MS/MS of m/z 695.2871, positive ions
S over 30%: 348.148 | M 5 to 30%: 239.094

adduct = [2M+H]+
neutral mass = 347.1401
formula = C18H22ClN3O2
fragments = 348.148 C18H23ClN3O2+, 239.094 C12H16ClN2O+
name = 3-chloro-N-[(4,5-dimethyl-1,3-oxazol-2-yl)methyl]-4-(piperidine-1-carbonyl)aniline
smiles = Cc1nc(CNc2ccc(C(=O)N3CCCCC3)c(Cl)c2)oc1C
instrument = Bruker timsTOF Pro 2
collision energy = 20 eV
ccs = 260.2
